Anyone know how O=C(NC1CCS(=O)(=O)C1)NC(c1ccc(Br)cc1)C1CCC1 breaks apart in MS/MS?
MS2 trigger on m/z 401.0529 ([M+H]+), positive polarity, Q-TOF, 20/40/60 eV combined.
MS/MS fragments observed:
# m/z,INTENSITY
90.047,2
129.070,5
136.044,26
143.086,3
144.094,7
168.965,100
223.012,72
CCS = 187.8
